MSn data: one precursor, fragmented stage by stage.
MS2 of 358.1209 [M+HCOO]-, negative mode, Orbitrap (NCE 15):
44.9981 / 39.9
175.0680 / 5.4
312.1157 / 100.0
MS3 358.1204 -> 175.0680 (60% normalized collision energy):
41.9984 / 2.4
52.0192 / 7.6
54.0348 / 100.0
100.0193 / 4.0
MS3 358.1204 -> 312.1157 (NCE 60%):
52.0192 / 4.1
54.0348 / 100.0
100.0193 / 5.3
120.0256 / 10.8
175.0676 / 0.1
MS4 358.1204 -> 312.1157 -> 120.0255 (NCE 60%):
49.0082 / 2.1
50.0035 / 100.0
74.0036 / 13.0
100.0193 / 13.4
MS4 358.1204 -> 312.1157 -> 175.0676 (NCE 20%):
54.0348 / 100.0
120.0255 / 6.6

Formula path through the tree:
C18H17FN3O4- -(C8H9NO4)-> C10H8FN2-
C18H17FN3O4- -(CH2O2)-> C17H15FN3O2- -(C7H7NO2)-> C10H8FN2-
- Identify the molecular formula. C17H16FN3O2
- Top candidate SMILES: Cn1nc(-c2ccc(F)cc2)cc1C(=O)NCCc1ccoc1
